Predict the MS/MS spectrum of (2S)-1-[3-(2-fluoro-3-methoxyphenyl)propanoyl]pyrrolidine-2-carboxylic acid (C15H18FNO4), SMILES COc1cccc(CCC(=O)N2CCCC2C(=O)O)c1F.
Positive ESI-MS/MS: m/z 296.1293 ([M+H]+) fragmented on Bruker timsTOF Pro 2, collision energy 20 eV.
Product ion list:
296.130  16
250.123  11
181.066  6
153.071  30
139.056  3
116.071  100
70.066  30
Ion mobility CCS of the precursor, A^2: 161.3
